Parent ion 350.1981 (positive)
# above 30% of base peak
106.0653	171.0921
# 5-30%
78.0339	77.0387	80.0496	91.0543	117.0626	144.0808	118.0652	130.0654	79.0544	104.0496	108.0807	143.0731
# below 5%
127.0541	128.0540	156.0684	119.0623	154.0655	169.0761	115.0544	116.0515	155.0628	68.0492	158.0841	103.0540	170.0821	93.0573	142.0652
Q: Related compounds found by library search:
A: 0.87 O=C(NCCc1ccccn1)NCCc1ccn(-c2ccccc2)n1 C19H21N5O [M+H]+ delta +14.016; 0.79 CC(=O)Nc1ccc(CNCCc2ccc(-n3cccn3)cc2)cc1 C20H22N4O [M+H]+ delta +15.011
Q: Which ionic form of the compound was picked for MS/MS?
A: [M+H]+
Q: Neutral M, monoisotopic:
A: 349.1903
Q: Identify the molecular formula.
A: C20H23N5O
Q: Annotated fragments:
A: 171.0921 C11H11N2+, 106.0653 C7H8N+, 78.0339 C5H4N+
Q: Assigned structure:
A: CC(c1cccnc1)N(C)C(=O)NCCc1ccn(-c2ccccc2)n1
Q: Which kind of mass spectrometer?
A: Bruker timsTOF Pro 2
Q: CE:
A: 60 eV
Q: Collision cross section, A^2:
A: 181.2
